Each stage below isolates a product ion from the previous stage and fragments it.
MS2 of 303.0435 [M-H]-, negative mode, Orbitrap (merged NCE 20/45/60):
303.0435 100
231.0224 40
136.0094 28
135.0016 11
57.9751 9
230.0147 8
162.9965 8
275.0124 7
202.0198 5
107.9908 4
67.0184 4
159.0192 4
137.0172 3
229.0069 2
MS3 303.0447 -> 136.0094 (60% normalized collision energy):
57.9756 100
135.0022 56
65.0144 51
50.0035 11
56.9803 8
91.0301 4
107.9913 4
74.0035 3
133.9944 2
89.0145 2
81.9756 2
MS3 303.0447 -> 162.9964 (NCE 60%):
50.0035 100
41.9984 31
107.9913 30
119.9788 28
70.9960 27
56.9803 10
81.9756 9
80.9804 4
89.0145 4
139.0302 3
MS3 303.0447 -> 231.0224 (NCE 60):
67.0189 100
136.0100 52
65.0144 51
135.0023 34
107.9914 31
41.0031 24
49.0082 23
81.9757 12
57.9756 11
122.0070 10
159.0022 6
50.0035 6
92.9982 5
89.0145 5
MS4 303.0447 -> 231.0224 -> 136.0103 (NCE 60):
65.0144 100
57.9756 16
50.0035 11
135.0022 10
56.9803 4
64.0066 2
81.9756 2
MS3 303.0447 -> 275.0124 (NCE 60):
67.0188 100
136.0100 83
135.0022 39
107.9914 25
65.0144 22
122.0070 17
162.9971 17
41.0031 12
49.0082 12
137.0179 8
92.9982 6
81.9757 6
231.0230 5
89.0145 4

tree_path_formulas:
C14H11N2O4S- -(C8H7O4)-> C6H4N2S-
C14H11N2O4S- -(C7H8O3)-> C7H3N2OS-
C14H11N2O4S- -(C3H4O2)-> C11H7N2O2S- -(C5H3O2)-> C6H4N2S-
C14H11N2O4S- -(C2H4)-> C12H7N2O4S-
{"formula": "C14H12N2O4S", "smiles": "CCOC(=O)c1sc(NC(=O)c2ccco2)c(C#N)c1C"}
